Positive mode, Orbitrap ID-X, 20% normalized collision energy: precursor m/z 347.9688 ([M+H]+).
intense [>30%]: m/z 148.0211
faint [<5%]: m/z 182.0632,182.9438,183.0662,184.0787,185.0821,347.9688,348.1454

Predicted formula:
C15H10BrNO2S
Proposed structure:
O=C(OCc1nc2ccccc2s1)c1cccc(Br)c1
